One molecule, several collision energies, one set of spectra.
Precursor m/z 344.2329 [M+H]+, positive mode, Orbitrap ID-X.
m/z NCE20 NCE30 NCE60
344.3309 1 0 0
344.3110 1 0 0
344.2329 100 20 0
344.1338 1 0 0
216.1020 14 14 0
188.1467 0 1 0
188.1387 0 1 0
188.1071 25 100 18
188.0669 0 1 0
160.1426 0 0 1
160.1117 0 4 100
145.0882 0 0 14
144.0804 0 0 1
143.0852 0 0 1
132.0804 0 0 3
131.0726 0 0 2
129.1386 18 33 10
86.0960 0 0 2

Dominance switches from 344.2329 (C20H30N3O2+) to 160.1117 (C11H14N+) across the collision energy range.
Interpreted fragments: 216.1020 C13H14NO2+, 188.1071 C12H14NO+, 160.1117 C11H14N+, 145.0882 C10H11N+, 129.1386 C7H17N2+
Write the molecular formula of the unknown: C20H29N3O2
To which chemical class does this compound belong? Carboxylic acids and derivatives / Amino acids, peptides, and analogues
Deduced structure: CCCN1CCN(C(=O)CN2C(=O)C(C)(C)c3cc(C)ccc32)CC1
Assigned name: 3,3,5-TRIMETHYL-1-[2-OXO-2-(4-PROPYLPIPERAZIN-1-YL)ETHYL]-2,3-DIHYDRO-1H-INDOL-2-ONE
